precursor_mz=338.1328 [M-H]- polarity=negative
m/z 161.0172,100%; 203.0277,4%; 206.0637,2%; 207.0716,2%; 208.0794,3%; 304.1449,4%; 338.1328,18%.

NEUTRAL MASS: 339.1405
CANDIDATE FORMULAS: C9H19F2N9OS (-0.2 ppm), C11H25N5O3S2 (+0.6 ppm), C11H17N9O4 (-0.8 ppm), C19H21N3OS (-1.3 ppm), C13H20F3N3O4 (-1.5 ppm); 25 CHNOPSFCl formulas within 5 ppm
FORMULA: C19H21N3OS
FRAGMENTS: 203.0277 C10H7N2OS-, 161.0172 C8H5N2S-
SMILES: Cc1cc(C)c(NC(=O)CSCc2nc3ccccc3[nH]2)c(C)c1
INSTRUMENT: Orbitrap ID-X
COLLISION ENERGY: 20% (normalized)
